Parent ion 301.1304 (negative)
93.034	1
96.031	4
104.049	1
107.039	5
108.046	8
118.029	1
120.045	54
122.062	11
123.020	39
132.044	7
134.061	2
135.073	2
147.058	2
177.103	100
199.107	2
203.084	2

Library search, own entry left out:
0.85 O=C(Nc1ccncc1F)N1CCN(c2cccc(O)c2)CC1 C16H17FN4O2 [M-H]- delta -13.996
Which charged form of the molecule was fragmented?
[M-H]-
Which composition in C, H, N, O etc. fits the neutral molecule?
C15H18N4O3
Label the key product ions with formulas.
177.103 C10H13N2O-; 132.044 C8H6NO-; 123.020 C5H3N2O2-; 122.062 C7H8NO-; 120.045 C7H6NO-; 108.046 C6H6NO-
Which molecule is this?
4-(3-hydroxyphenyl)-N-(5-methyl-1,2-oxazol-3-yl)piperazine-1-carboxamide
Propose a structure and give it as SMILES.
N1(C(=O)Nc2cc(C)on2)CCN(c2cccc(O)c2)CC1
MS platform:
Bruker timsTOF Pro 2
Collision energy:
40 eV
Collision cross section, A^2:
181.1
